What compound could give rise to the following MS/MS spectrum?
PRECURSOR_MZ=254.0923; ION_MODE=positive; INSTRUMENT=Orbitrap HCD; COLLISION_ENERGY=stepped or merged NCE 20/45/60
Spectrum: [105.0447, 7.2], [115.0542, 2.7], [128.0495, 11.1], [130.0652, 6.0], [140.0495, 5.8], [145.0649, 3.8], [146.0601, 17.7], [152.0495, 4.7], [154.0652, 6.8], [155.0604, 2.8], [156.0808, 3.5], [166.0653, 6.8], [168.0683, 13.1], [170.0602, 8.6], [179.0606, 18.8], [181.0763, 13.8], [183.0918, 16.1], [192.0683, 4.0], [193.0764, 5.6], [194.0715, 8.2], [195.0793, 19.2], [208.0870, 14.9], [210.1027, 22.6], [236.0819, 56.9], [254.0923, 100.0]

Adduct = [M+H]+
Formula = C14H11N3O2
Smiles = Cn1nc(C(=O)O)c2c(-c3ccccc3)ccnc21
Name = 1-methyl-4-phenyl-1H-pyrazolo[3,4-b]pyridine-3-carboxylic acid
